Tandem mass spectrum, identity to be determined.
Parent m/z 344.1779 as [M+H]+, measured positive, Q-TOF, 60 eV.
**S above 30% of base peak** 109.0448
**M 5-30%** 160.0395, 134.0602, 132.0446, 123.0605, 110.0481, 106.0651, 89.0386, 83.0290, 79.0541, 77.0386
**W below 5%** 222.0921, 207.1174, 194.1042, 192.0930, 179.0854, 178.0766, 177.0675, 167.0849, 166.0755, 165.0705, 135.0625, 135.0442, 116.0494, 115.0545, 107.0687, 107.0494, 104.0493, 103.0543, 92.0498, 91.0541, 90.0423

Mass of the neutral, [M+H]+ basis: 344.1779 - 1.0073 = 343.1706 Da
Mass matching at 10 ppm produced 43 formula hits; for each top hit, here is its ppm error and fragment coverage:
C12H22FN9S +1.0 ppm, 98%
C19H22FN3O2 +3.0 ppm, 100%
C12H19F2N9O +7.5 ppm, 100%
Fragments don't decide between C19H22FN3O2 and C12H19F2N9O here. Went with C19H22FN3O2 (+3.0 ppm, RDBE 10).
Annotated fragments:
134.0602 C8H8NO+, loss of C11H15FN2O
109.0448 C7H6F+, loss of C12H17N3O2; fluorobenzyl
106.0651 C7H8N+, loss of C12H15FN2O2
89.0386 C7H5+, loss of C12H18FN3O2
77.0386 C6H5+, loss of C13H18FN3O2; phenyl
In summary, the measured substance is C(NC(=O)NCC(C)(C)c1ccc(F)cc1)c1cccc(C(N)=O)c1, of composition C19H22FN3O2.
